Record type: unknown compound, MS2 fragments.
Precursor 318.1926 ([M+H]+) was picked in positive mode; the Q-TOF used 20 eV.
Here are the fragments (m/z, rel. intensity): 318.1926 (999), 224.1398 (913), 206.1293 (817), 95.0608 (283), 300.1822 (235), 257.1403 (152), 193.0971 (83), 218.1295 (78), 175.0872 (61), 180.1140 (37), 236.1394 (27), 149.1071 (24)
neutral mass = 317.1852
fragments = 224.1398 C11H18N3O2+, 206.1293 C11H16N3O+, 95.0608 C5H7N2+
formula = C16H23N5O2
groups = amide; pyrazole
smiles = O1C(C)Cc2c(nn(C)c2C(=O)N(C)Cc2c[nH]nc2C)C1C
